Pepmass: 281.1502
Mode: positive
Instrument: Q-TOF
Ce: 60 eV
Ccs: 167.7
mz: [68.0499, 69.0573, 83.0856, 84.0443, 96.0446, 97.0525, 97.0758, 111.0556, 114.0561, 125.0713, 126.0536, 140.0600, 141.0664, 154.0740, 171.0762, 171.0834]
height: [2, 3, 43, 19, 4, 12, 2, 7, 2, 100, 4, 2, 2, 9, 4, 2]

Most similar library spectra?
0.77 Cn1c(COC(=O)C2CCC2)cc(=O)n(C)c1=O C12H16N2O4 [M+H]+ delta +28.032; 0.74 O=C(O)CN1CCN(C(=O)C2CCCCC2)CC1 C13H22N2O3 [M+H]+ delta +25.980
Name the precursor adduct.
[M+H]+
Predicted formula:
C14H20N2O4
Q: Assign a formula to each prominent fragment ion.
171.0762 C7H11N2O3+; 154.0740 C7H10N2O2+; 125.0713 C6H9N2O+; 111.0556 C5H7N2O+; 83.0856 C6H11+
Can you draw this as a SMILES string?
Cn1c(COC(=O)C2(C)CCCC2)cc(=O)n(C)c1=O
